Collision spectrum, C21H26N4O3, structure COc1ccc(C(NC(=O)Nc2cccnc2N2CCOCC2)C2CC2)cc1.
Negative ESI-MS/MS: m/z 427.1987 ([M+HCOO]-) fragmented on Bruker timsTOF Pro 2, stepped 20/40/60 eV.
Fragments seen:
(118.0426,35)
(148.0503,39)
(381.1919,100)
Ion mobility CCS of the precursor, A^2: 279.9
